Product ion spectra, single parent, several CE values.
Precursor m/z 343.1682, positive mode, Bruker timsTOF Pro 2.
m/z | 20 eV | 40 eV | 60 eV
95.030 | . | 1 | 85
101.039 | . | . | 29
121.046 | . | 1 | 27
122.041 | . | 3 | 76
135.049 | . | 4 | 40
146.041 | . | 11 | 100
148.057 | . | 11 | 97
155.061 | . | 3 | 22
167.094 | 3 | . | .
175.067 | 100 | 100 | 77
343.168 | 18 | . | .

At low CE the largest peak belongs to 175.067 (C10H8FN2+); by high CE, 146.041 (C9H5FN+) is largest.
Give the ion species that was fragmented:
[M+H]+
Fragmentation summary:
175.067 C10H8FN2+; 146.041 C9H5FN+; 95.030 C6H4F+
From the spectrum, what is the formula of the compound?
C17H19FN6O
SMILES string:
COC1CN(Cc2cnn(-c3ccc(F)cc3)c2)CC1c1c[nH]nn1
